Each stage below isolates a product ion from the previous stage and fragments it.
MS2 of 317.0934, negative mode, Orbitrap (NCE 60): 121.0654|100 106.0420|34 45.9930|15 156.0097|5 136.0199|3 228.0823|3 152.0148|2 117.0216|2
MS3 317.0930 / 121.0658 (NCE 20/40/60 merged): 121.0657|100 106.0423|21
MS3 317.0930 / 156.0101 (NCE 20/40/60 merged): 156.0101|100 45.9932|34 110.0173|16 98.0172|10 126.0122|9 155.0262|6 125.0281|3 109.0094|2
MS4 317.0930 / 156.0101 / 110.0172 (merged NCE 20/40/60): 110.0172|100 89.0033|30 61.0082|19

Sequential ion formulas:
C16H14FN2O4-, minus C8H5FN2O3 gives C8H9O-
Adduct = [M-H]-
Formula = C16H15FN2O4
Smiles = c1cc(OCC(=O)Nc2ccc(F)c([N+](=O)[O-])c2)ccc1CC
